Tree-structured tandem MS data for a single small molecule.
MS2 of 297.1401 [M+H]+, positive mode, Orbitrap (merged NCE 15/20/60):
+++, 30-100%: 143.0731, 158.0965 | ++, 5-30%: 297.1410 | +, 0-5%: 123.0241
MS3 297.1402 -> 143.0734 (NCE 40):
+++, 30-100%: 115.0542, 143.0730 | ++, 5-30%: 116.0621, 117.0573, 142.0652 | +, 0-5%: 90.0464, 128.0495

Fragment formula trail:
C18H18FN2O+ -(C8H9FNO)-> C10H9N+
formula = C18H17FN2O
smiles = Cc1[nH]c2ccccc2c1CCNC(=O)c1ccccc1F
